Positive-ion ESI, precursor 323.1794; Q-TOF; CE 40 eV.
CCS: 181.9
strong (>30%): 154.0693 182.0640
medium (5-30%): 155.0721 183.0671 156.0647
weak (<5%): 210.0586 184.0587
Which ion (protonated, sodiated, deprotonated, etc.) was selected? [M+H]+
Composition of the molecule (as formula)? C17H26N2O2S
Give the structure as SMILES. C1CCCCCC1NC(=O)Cn1c2c(sc1=O)CCCCC2
